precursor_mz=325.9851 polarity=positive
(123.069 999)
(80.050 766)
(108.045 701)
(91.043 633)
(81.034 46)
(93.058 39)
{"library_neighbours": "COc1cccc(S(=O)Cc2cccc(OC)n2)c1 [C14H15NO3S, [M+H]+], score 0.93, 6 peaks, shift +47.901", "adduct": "[M+H]+", "formula": "C13H12BrNO2S", "fragments": "123.069 C7H9NO+; 108.045 C6H6NO+; 93.058 C6H7N+; 91.043 C6H5N+; 80.050 C5H6N+", "smiles": "COc1cccc(CS(=O)c2cccc(Br)c2)n1", "name": "2-[(3-bromobenzenesulfinyl)methyl]-6-methoxypyridine", "instrument": "Bruker timsTOF Pro 2", "collision_energy": "60 eV", "ccs": "157.4"}
